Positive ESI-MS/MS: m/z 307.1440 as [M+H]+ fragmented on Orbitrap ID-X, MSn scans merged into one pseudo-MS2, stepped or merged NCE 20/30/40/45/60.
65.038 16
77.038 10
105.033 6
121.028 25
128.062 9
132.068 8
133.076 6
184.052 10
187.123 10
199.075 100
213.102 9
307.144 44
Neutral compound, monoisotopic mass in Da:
306.1368
Proposed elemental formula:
C19H18N2O2
Any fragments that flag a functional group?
105.033 = benzoyl; 77.038 = phenyl
Report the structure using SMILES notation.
Nc1ccccc1NC1=C2C(=O)c3ccccc3OC2CCC1
